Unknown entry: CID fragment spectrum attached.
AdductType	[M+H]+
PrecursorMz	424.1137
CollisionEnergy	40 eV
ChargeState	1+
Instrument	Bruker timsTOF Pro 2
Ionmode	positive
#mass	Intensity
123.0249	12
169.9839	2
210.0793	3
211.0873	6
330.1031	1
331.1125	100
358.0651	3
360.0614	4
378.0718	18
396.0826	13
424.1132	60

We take [M+H]+, so the intact neutral weighs 424.1137 - 1.0073 = 423.1064 Da.
Elemental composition C22H18FN3O3S (+2.7 ppm, RDBE 15), picked from 219 formulas within 10 ppm.
So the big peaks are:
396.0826 C20H15FN3O3S+, loss of ethylene (C2H4)
378.0718 C20H13FN3O2S+, loss of C2H6O
360.0614 C20H11FN3OS+, loss of C2H8O2
123.0249 C7H4FO+, loss of C15H15N3O2S
Give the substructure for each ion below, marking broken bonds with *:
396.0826 *S(=O)(=O)c1ccc(F)c(C(=O)Nc2ccc(-c3nc4ccccc4[nH]3)cc2)c1
123.0249 *C(=O)c1cc(*)ccc1F
With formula C22H18FN3O3S, the structure that explains the spectrum is c1cc(NC(=O)c2cc(S(=O)(=O)CC)ccc2F)ccc1-c1nc2ccccc2[nH]1.
